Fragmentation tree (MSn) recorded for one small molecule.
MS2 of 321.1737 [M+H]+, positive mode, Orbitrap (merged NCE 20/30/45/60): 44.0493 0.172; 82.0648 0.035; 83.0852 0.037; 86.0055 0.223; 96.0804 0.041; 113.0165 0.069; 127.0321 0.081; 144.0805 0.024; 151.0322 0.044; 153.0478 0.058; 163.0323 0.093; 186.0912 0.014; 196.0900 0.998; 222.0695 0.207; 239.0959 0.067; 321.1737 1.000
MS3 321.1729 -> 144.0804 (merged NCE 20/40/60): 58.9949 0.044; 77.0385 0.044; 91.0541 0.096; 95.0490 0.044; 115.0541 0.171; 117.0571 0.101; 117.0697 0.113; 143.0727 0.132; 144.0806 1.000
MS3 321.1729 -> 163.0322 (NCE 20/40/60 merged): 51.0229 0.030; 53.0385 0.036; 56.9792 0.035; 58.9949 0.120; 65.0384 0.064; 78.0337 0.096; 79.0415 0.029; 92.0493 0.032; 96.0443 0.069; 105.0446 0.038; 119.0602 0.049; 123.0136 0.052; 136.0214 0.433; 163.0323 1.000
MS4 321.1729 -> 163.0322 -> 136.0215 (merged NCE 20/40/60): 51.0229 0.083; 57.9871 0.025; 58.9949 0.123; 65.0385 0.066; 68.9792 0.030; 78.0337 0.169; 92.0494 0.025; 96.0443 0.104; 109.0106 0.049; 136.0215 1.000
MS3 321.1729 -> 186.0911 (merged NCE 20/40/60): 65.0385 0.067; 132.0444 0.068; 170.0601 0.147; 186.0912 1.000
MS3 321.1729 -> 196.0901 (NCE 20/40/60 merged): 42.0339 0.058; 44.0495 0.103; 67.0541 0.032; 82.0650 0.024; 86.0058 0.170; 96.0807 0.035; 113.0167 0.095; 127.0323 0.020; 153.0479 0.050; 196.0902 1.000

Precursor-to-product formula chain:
C16H25N4OS+ -(C8H18N2O)-> C8H7N2S+ -(CHN)-> C7H6NS+
C16H25N4OS+ -(C7H11NO)-> C9H14N3S+
1. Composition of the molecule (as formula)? C16H24N4OS
2. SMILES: O=C(NC1CCCCC1)N1CC2CN(c3nccs3)CC2C1
